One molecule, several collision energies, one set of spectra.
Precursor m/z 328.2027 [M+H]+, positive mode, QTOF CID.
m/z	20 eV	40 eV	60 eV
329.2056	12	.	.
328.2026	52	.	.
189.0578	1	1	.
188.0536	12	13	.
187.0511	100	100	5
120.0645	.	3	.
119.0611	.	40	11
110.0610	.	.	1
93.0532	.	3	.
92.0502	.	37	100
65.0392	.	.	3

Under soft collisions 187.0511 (C10H7N2O2+) leads; under hard collisions 92.0502 (C6H6N+) leads.
FORMULA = C19H25N3O2
SMILES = Cc1ccn2c(=O)c(C(=O)N3CCCC3CC(C)(C)C)cnc2c1
